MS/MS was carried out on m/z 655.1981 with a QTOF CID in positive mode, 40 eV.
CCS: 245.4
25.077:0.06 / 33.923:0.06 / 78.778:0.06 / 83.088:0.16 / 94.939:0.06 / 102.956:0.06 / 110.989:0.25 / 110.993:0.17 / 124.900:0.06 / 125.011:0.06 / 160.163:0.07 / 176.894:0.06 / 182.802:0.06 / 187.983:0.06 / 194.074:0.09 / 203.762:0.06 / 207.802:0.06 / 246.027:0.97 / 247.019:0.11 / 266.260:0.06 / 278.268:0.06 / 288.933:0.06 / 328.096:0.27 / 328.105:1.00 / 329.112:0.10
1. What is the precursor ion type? [2M+H]+
2. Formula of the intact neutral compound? C15H21NO3S2
3. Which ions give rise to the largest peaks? 328.105 C15H22NO3S2+; 246.027 C9H12NO3S2+; 187.983 C6H6NO2S2+; 110.989 C5H3OS+
4. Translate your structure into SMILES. O=C(c1ccsc1)N(C1CCCCC1)C1CCS(=O)(=O)C1
5. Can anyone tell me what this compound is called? N-cyclohexyl-N-(1,1-dioxo-1lambda6-thiolan-3-yl)thiophene-3-carboxamide
